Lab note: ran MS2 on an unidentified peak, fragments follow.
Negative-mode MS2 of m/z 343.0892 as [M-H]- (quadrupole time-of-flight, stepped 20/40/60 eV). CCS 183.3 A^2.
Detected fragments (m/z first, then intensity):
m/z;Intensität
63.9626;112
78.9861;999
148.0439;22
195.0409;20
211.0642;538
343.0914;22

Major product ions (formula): 211.0642 C10H12ClN2O-; 78.9861 CH3O2S-; 63.9626 O2S-
m/z 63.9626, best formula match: O2S-
What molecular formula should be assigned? C15H21ClN2O3S
Sum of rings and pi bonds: 6
Groups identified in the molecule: sulfone, urea, benzene ring, pyrrolidine, aryl chloride
Best-matching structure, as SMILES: CS(=O)(=O)C1CCN(C(=O)NCCCc2ccc(Cl)cc2)C1
